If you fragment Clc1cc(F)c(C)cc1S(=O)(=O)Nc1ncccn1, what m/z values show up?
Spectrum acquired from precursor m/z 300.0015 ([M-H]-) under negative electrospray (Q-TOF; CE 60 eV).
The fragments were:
92.0255 (int. 999); 94.0417 (int. 513); 172.0450 (int. 51); 199.0515 (int. 22)
CCS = 159.1
